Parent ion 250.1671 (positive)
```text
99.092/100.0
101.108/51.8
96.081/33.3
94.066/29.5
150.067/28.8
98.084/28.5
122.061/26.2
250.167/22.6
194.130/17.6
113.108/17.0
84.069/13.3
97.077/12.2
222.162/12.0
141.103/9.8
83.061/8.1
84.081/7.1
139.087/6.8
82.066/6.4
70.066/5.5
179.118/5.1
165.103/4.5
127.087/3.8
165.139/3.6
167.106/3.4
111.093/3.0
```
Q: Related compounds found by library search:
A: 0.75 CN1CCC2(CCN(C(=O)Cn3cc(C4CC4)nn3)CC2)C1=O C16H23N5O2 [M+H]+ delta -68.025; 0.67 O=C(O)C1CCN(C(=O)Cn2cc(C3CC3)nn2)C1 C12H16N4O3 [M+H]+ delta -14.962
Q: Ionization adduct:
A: [M+H]+
Q: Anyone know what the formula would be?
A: C12H19N5O
Q: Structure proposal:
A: CC1CN(C(=O)Cn2cc(C3CC3)nn2)CCN1
Q: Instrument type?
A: Bruker timsTOF Pro 2
Q: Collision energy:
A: stepped 20/40/60 eV
Q: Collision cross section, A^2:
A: 163.4
